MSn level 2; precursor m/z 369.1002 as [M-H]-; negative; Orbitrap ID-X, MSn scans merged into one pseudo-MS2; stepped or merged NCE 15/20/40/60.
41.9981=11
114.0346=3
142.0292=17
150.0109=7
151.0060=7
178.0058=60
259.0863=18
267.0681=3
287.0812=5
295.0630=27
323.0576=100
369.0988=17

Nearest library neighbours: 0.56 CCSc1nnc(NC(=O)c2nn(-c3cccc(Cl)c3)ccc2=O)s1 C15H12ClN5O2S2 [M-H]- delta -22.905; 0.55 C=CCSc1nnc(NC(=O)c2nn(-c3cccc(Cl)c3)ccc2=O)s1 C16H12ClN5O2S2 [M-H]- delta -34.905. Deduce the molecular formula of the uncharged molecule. C20H19ClN2O3. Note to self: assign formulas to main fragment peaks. 323.0576 C18H12ClN2O2-, 295.0630 C17H12ClN2O-, 178.0058 C9H5ClNO-. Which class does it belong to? Quinolones and derivatives. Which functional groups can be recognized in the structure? ester; benzene ring; pyridine; aryl chloride. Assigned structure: C(Nc1c(C(=O)OCC)c(=O)[nH]c2cc(Cl)ccc12)c1ccc(C)cc1. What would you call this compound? ETHYL 7-CHLORO-4-{[(4-METHYLPHENYL)METHYL]AMINO}-2-OXO-1,2-DIHYDROQUINOLINE-3-CARBOXYLATE.
